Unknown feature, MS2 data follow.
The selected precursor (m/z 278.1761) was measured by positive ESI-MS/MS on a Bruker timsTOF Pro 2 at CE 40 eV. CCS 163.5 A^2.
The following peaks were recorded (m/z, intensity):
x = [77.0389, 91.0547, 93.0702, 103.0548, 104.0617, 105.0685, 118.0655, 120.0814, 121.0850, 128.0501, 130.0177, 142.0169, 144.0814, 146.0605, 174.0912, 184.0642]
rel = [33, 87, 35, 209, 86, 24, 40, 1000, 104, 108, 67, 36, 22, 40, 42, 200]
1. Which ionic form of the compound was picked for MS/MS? [M+H]+
2. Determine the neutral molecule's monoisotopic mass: 277.1678
3. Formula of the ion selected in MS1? C16H24NO3+
4. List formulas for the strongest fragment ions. 128.0501 C9H6N+, 120.0814 C8H10N+, 103.0548 C8H7+
5. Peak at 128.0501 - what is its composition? C9H6N+
6. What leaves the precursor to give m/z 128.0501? C7H18O3
7. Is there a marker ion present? 91.0547 = benzyl/tropylium; 77.0389 = phenyl
8. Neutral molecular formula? C16H23NO3
9. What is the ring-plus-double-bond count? 6
10. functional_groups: amide, methoxy, benzene ring, morpholine
11. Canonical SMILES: COCCC(=O)N1CC(c2ccccc2)OCC1(C)C
